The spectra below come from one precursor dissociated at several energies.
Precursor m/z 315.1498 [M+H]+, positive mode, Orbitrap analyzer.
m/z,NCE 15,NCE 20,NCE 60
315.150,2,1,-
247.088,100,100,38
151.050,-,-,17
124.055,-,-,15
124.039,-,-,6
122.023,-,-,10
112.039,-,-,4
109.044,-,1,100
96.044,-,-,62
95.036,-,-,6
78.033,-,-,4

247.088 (C13H12FN2O2+) rules the low-energy spectrum, and 109.044 (C7H6F+) rules the high-energy one.
Fragments: 247.088 C13H12FN2O2+; 151.050 C7H7N2O2+; 124.055 C7H7FN+; 122.023 C6H4NO2+; 109.044 C7H6F+; 96.044 C5H6NO+
Formula: C18H19FN2O2
Smiles: N(Cc1ccc(F)cc1)C(=O)c1ccnc(OC2CCCC2)c1
